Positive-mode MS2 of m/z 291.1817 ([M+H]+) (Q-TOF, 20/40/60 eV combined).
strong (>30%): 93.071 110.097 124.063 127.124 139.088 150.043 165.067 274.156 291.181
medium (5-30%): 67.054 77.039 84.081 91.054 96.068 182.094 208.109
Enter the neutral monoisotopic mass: 290.1743. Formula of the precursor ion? C15H23N4O2+. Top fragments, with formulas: 274.156 C15H20N3O2+; 139.088 C7H11N2O+; 124.063 C6H8N2O+. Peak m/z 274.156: C15H20N3O2+. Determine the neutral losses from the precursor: H3N (ammonia) to 274.156. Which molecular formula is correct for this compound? C15H22N4O2. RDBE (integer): 7. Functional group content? methoxy, secondary amine, urea, pyridine, piperidine, pyrrolidine. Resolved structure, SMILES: COc1ncc(C)cc1NC(=O)NC1CC2CCC(C1)N2.
